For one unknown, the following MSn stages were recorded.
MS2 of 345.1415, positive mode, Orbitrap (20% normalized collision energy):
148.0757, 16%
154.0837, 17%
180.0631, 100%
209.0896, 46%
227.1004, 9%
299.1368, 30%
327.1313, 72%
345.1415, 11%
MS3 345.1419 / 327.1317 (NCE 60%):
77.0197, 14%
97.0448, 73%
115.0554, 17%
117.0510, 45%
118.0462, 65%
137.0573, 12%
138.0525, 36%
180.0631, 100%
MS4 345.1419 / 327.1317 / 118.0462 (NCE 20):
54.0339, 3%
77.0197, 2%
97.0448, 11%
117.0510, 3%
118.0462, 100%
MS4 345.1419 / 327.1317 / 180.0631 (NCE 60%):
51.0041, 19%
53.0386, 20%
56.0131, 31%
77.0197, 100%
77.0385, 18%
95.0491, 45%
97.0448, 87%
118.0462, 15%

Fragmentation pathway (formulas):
C16H20F3N2O3+, minus H2O gives C16H18F3N2O2+, minus C11H12FNO2 gives C5H6F2N+
C16H20F3N2O3+, minus H2O gives C16H18F3N2O2+, minus C9H9NO gives C7H9F3NO+
Question: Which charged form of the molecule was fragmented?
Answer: [M+H]+
Question: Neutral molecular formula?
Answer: C16H19F3N2O3
Question: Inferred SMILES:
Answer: O=C(O)C(CNC(=O)N1CCC(C(F)(F)F)CC1)c1ccccc1
